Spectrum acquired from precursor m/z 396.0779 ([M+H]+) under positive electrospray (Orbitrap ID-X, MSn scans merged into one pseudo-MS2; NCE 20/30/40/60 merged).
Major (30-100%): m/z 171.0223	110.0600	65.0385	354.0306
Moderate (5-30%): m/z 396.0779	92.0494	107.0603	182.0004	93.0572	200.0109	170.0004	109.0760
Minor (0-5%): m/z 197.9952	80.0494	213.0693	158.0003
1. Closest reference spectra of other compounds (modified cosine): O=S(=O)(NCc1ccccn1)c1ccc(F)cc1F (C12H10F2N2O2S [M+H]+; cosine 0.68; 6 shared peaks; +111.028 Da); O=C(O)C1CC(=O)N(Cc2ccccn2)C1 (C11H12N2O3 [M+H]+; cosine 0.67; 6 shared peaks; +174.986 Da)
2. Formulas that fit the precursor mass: C17H18ClN3O4S (-0.1 ppm), C21H12F3N3S (+0.6 ppm), C13H17NO13 (+1.6 ppm), C18H14ClN7S (-3.5 ppm); 94 CHNOPSFCl formulas within 5 ppm
3. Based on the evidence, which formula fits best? C17H18ClN3O4S
4. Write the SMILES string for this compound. CC(C)N(Cc1ccccn1)S(=O)(=O)c1cc2c(cc1Cl)NC(=O)CO2
